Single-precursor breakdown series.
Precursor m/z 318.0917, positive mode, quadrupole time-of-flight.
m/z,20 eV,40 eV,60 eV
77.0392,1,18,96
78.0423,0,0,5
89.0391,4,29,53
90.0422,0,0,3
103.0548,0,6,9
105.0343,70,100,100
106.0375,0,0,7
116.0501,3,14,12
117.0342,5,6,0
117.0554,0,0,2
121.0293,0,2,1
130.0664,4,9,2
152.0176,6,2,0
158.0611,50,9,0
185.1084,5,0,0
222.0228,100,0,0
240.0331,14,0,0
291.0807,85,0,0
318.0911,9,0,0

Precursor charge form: [M+H]+. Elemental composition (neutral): C15H15N3O3S. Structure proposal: Cc1nc(S(=O)(=O)N(CC#N)C2CC2)c(-c2ccccc2)o1. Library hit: N-(cyanomethyl)-N-cyclopropyl-2-methyl-5-phenyl-1,3-oxazole-4-sulfonamide.
